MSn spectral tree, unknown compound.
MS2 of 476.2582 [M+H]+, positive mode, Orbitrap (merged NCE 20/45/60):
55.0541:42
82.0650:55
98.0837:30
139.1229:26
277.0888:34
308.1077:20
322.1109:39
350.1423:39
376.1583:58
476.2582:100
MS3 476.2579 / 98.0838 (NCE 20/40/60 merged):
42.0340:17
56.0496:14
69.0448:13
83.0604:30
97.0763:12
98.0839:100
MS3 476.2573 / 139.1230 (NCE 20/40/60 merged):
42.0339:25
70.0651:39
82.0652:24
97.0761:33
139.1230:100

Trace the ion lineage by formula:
C26H31FN7O+, minus C21H21FN5O gives C5H10N2+
C26H31FN7O+, minus C18H16FN5O gives C8H15N2+
FORMULA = C26H30FN7O
SMILES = COc1cc2c(-c3cnn4cc(N5CCC(N6CCN(C)CC6)CC5)cnc34)ccnc2cc1F
NAME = ALK2-IN-4
